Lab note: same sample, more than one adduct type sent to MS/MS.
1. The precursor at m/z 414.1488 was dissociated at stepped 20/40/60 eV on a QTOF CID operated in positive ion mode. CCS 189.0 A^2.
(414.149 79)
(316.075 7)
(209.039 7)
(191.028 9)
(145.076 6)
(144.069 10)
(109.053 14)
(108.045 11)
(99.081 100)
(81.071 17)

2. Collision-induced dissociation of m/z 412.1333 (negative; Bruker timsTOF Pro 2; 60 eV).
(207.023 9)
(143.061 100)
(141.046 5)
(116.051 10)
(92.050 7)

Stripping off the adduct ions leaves 413.1415 from 414.1488 as [M+H]+, 413.1406 from 412.1333 as [M-H]-.
Proposed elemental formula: C21H23N3O4S. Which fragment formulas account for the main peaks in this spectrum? from the [M+H]+ precursor, 144.069 C9H8N2+, 109.053 C6H7NO+, 108.045 C6H6NO+, 99.081 C6H11O+, 81.071 C6H9+. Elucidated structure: c1cc(OCC2CCOCC2)ccc1NS(=O)(=O)c1cnn(-c2ccccc2)c1.
